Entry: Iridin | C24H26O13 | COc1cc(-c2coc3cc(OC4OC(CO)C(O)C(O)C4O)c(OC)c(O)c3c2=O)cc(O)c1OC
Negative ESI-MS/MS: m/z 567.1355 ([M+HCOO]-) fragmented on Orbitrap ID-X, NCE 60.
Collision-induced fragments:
343.045 100 C17H11O8-
328.022 82
344.053 68 C17H12O8-
329.029 55
312.998 13
359.076 8 C18H15O8-
300.063 7 C16H12O6-
314.006 6
285.040 6
315.050 5 C16H11O7-
301.034 4 C15H9O7-
300.027 4 C15H8O7-
245.044 4 C13H9O5-
273.039 4 C14H9O6-
285.003 2
270.016 2 C14H6O6-
